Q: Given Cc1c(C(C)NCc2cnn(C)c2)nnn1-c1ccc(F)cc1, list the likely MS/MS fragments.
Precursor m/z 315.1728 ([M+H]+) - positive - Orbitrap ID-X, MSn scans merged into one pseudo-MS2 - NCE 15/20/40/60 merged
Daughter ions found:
strong (>30%): 95.0602 136.0557 161.0634 176.0871
medium (5-30%): 42.0338 75.0229 113.0396 123.0352 133.0448 135.0479 160.0557 204.0932
